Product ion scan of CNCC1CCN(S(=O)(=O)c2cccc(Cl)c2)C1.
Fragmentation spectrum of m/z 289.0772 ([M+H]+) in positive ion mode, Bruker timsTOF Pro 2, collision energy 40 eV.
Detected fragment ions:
68.050:2[C4H6N+] 75.023:2[C6H3+] 82.065:8[C5H8N+] 83.073:4[C5H9N+] 96.081:2[C6H10N+] 111.000:100[C6H4Cl+] 139.006:6 174.962:34[C6H4ClO2S+] 203.989:4[C7H7ClNO2S+] 258.035:4[C11H13ClNO2S+]
Ion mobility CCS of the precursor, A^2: 163.3
